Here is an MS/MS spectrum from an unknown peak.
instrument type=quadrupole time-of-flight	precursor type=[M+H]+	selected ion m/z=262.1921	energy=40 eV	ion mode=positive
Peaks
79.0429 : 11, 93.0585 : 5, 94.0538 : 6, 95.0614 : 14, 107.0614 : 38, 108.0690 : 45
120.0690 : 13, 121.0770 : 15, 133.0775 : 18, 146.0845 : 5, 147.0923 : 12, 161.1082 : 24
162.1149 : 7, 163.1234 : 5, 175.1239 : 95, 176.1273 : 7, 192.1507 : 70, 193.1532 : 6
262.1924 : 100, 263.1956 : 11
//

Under [M+H]+, neutral M equals 262.1921 - 1.0073 = 261.1848 Da.
Note: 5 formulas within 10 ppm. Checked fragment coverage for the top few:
C12H24FN3O2 -1.7 ppm, 10%
C15H23N3O +2.7 ppm, 94%
C8H20FN9 +8.6 ppm, 77%
Record: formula C15H23N3O; mass accuracy +2.7 ppm; RDBE 6; chosen by fragment support.
So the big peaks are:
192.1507 C11H18N3+, loss of C4H6O
175.1239 C11H15N2+, loss of C4H9NO
161.1082 C10H13N2+, loss of C5H11NO
108.0690 C6H8N2+, loss of C9H16NO
107.0614 C6H7N2+, loss of C9H17NO
Portions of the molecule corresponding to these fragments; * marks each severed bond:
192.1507 *NCC1CCN(c2ccncc2)CC1
175.1239 *CC1CCN(c2ccncc2)CC1
161.1082 *C1CCN(c2ccncc2)CC1
Result: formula C15H23N3O, SMILES C(NC(=O)CCC)C1CCN(c2ccncc2)CC1
